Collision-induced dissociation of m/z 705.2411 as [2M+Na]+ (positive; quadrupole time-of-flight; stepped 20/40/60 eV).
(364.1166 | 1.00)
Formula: C19H19NO5
Fragments: 364.1166 C19H19NNaO5+
